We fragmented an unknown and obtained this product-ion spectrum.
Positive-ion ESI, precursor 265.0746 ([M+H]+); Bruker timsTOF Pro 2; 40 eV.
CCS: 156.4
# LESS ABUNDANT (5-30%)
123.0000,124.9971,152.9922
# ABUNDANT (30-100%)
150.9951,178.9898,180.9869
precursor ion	C13H14ClN2O2+
formula	C13H13ClN2O2
groups	amide; primary amine; benzene ring; pyrrolidine; furan; aryl chloride
smiles	NC1CCN(C(=O)c2ccc(Cl)c3occc23)C1
